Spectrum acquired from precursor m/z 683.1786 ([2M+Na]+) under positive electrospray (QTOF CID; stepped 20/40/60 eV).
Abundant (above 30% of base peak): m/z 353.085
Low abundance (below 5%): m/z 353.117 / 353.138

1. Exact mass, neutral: 330.0940
2. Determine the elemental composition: C13H13F3N4O3
3. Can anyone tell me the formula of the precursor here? C26H26F6N8NaO6+
